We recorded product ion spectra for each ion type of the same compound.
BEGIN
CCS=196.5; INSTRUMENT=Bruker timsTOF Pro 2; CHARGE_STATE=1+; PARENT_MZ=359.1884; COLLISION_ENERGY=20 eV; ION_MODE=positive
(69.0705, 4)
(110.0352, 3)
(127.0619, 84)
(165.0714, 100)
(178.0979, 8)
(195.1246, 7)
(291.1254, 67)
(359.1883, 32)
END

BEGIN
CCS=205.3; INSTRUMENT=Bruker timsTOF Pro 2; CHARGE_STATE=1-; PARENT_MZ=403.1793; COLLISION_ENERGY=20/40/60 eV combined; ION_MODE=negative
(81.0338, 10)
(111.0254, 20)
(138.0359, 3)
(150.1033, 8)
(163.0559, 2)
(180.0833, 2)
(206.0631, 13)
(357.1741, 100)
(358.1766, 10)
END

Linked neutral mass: 358.1811 from 359.1884 as [M+H]+; 358.1811 from 403.1793 as [M+HCOO]-
1. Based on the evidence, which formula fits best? C19H23FN4O2
2. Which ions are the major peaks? from the [M+HCOO]- precursor, 357.1741 C19H22FN4O2-, 206.0631 C11H9FNO2-, 150.1033 C8H12N3-, 111.0254 C6H4FO-, 81.0338 C5H5O-
3. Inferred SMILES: CC(C1CC1)n1cc(NC(=O)NC2CCCOc3cc(F)ccc32)cn1
